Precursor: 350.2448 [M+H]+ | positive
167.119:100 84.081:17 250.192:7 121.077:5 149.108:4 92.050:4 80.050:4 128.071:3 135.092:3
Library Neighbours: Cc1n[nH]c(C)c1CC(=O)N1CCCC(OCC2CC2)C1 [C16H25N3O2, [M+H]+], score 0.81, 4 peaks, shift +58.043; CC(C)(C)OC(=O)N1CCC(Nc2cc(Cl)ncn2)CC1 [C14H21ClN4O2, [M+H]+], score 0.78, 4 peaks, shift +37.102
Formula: C19H31N3O3
Fragments: 250.192 C14H24N3O+, 167.119 C9H15N2O+, 149.108 C9H13N2+, 128.071 C6H10NO2+, 121.077 C7H9N2+, 92.050 C6H6N+, 84.081 C5H10N+, 80.050 C5H6N+
Diagnostic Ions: 84.081 = tetrahydropyridinium (piperidine type)
Rdbe: 6
Smiles: CC(C)(C)OC(=O)N1CCC(N(CCCO)Cc2ccccn2)CC1
Instrument: Bruker timsTOF Pro 2
Collision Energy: 40 eV
Ccs: 190.8
